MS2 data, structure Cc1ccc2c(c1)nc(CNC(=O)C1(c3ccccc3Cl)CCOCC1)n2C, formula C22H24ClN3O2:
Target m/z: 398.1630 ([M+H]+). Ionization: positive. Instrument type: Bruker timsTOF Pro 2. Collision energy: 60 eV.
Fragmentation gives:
Peak m/z | Height
103.0549 | 14
115.0550 | 20
116.0625 | 12
125.0158 | 95
129.0703 | 26
130.0783 | 39
139.0316 | 20
141.0706 | 13
142.0777 | 25
151.0317 | 15
159.0924 | 100
165.0474 | 12
CCS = 193.2
